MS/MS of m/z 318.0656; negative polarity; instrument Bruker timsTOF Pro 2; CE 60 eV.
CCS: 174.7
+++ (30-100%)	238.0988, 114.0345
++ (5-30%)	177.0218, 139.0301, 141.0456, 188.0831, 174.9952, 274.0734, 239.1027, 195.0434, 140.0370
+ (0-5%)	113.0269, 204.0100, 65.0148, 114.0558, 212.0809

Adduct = [M-H]-
Neutral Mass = 319.0724
Fragments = 274.0734 C14H13ClN3O-; 238.0988 C14H12N3O-; 177.0218 C9H6ClN2-; 141.0456 C9H5N2-; 139.0301 C9H3N2-
Formula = C15H14ClN3O3
Smiles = O=C(O)C1CCCN1C(=O)c1cc(-c2ccccc2Cl)[nH]n1
Name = 1-[5-(2-chlorophenyl)-1H-pyrazole-3-carbonyl]pyrrolidine-2-carboxylic acid
